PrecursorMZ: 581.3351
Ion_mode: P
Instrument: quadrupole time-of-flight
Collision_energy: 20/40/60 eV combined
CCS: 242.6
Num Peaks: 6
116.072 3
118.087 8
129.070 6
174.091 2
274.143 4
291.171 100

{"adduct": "[2M+H]+", "formula": "C16H22N2O3", "smiles": "C1C(CO)OCCN1C(=O)Cc1cccc2c1CCNC2", "name": "1-[2-(hydroxymethyl)morpholin-4-yl]-2-(1,2,3,4-tetrahydroisoquinolin-5-yl)ethan-1-one"}
